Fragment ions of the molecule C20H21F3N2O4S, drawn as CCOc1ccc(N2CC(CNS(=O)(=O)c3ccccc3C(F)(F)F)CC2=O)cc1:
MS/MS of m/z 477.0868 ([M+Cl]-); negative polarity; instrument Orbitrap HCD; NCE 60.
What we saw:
- >30%: 64.9697 [HO2S-],120.0448,160.0371,223.9989
- 5-30%: 68.9951 [CF3-],82.0292 [C4H4NO-],134.0240,134.0404,141.0008,145.0262,203.0816,208.9879
